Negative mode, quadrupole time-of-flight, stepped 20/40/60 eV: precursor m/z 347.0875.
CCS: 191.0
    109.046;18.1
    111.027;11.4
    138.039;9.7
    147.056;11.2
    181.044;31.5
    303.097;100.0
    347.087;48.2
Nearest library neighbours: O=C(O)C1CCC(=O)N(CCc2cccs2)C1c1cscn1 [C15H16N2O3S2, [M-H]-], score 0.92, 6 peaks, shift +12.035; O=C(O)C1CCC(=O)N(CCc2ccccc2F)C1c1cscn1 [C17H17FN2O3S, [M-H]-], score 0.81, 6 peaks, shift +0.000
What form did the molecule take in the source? [M-H]-
What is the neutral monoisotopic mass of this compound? 348.0944
Candidate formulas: C9H19ClF2N6O2S (+0.3 ppm), C8H19F2N6O3PS (+0.8 ppm), C17H17FN2O3S (+1.1 ppm), C16H19ClF2O4 (+2.3 ppm); 109 CHNOPSFCl formulas within 10 ppm
Formula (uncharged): C17H17FN2O3S
Peak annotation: 303.097 C16H16FN2OS-, 181.044 C8H9N2OS-, 138.039 C7H8NS-, 109.046 C7H6F-
Which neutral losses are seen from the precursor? CO2 (carbon dioxide) to 303.097
Hydrogen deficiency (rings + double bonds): 10
Top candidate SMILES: O=C(O)C1CCC(=O)N(CCc2cccc(F)c2)C1c1cscn1
Any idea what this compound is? 1-[2-(3-fluorophenyl)ethyl]-6-oxo-2-(1,3-thiazol-4-yl)piperidine-3-carboxylic acid
